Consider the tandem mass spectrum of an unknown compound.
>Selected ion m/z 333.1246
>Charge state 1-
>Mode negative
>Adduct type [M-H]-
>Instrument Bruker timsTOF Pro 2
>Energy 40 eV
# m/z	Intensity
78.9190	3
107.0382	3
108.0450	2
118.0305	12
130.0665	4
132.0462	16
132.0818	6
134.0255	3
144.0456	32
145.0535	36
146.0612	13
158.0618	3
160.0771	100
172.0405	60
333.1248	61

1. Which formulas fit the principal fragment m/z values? 172.0405 C10H6NO2-; 160.0771 C10H10NO-; 145.0535 C9H7NO-; 144.0456 C9H6NO-; 132.0462 C8H6NO-
2. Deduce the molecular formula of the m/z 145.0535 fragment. C9H7NO-
3. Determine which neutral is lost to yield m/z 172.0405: C10H11NO
4. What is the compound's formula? C20H18N2O3
5. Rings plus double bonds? 13
6. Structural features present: amide, lactam, benzene ring
7. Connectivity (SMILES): C1(=O)Cc2ccc(CC(=O)N3CC4(CC4)Oc4ccccc43)cc2N1
